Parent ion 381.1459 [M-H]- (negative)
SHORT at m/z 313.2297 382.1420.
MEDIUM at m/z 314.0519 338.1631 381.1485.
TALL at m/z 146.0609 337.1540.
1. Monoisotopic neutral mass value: 382.1529
2. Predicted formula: C21H22N2O5
3. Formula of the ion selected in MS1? C21H21N2O5-
4. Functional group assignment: carboxylic acid, amide, lactam, methoxy, benzene ring
5. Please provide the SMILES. COc1ccc(CNC(=O)CCN2C(=O)CCc3ccccc32)cc1C(=O)O
6. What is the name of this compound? 2-methoxy-5-{[3-(2-oxo-1,2,3,4-tetrahydroquinolin-1-yl)propanamido]methyl}benzoic acid
7. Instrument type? Bruker timsTOF Pro 2
8. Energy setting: 20 eV
9. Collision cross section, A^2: 192.2
